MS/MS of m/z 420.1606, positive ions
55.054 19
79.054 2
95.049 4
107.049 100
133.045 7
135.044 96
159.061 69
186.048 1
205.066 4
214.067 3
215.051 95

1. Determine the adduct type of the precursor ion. [M+H]+
2. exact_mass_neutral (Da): 419.1533
3. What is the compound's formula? C25H22FNO4
4. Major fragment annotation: 215.051 C13H8FO2+, 135.044 C8H7O2+, 107.049 C7H7O+
5. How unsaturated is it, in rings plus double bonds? 15
6. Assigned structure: O=C(O)c1ccc(CN(CC2CC2)C(=O)c2ccc(Oc3ccccc3F)cc2)cc1
7. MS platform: Orbitrap ID-X
8. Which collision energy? 60% (normalized)
